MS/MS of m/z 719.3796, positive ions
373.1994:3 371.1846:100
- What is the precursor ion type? [2M+Na]+
- What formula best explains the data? C21H24N4O
- Molecular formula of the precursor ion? C42H48N8NaO2+
- Instrument: Bruker timsTOF Pro 2
- Which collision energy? 40 eV
- CCS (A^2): 268.7
